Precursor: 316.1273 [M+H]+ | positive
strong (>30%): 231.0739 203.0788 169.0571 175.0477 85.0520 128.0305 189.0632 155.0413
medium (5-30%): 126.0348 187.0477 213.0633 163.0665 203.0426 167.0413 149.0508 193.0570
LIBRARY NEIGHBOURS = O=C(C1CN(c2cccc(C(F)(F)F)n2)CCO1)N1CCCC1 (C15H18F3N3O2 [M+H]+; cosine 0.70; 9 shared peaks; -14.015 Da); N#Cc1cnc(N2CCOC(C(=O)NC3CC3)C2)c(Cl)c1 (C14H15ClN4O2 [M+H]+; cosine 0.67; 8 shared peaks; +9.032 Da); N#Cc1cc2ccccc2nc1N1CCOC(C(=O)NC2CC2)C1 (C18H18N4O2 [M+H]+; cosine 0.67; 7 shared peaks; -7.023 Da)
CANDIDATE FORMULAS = C7H16F3N9S (-0.4 ppm), C14H16F3N3O2 (+1.8 ppm), C11H18ClN7O2 (-3.3 ppm), C9H17ClF3N7 (+4.5 ppm); 22 CHNOPSFCl formulas within 5 ppm
FORMULA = C14H16F3N3O2
FRAGMENTS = 231.0739 C10H10F3N2O+, 203.0788 C9H10F3N2+, 175.0477 C7H6F3N2+, 169.0571 C8H7F2N2+, 85.0520 C4H7NO+
SMILES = FC(F)(F)c1cccnc1N1CCOC(C(=O)NC2CC2)C1
INSTRUMENT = Orbitrap ID-X
COLLISION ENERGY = NCE 60
